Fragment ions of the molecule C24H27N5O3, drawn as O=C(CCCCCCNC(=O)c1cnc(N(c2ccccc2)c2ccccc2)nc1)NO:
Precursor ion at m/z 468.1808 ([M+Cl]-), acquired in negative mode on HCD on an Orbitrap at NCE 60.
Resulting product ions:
Masse 264.1144, Int. 12
Masse 168.0819, Int. 100
Masse 117.0456, Int. 24
Masse 95.0248, Int. 11
Masse 41.9981, Int. 8
